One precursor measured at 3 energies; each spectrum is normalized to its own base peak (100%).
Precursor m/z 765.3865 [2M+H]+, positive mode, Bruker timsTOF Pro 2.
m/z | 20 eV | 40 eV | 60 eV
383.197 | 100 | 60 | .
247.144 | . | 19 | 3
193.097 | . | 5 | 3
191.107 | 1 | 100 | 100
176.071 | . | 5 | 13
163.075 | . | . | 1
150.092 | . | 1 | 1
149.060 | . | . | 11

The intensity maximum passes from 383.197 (C22H27N2O4+) at low energy to 191.107 (C12H15O2+) at high energy.
What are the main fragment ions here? 383.197 C22H27N2O4+; 247.144 C14H19N2O2+; 191.107 C12H15O2+; 176.071 C10H10NO2+; 149.060 C9H9O2+
Formula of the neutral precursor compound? C22H26N2O4
Elucidated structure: CC(C)C(NC(=O)N1CCc2ccc(O)cc2C1)c1ccc2c(c1)OCCO2
Name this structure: N-[1-(2,3-dihydro-1,4-benzodioxin-6-yl)-2-methylpropyl]-7-hydroxy-1,2,3,4-tetrahydroisoquinoline-2-carboxamide
